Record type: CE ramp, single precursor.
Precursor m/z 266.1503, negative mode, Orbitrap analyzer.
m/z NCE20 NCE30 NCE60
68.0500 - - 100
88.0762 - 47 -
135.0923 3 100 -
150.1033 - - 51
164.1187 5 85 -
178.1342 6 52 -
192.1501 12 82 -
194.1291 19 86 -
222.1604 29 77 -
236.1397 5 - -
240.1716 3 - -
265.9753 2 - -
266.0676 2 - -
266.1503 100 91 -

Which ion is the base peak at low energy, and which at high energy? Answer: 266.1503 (C13H20N3O3-) and 68.0500 (C4H6N-), respectively.
Which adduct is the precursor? [M-H]-. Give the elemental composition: C13H21N3O3. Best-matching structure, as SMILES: c1(C(=O)O)nc(N(CC)CCO)cc(C(C)(C)C)n1.
